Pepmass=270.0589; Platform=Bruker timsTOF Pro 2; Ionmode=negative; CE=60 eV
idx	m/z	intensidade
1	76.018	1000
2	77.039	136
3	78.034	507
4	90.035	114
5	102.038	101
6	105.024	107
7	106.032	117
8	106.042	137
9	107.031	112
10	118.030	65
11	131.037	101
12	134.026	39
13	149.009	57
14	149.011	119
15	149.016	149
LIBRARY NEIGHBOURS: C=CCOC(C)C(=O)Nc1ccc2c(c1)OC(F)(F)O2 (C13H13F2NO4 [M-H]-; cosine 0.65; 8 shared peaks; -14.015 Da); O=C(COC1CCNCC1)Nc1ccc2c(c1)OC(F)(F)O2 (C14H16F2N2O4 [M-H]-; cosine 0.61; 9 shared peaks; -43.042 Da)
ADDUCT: [M-H]-
CANDIDATE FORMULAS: C12H11F2NO4 (+2.1 ppm), C9H18ClNO4S (+6.2 ppm), C11H9N7S (+8.0 ppm); 28 CHNOPSFCl formulas within 10 ppm
FORMULA: C12H11F2NO4
SMILES: O=C(Nc1ccc2c(c1)OC(F)(F)O2)C1CCCO1
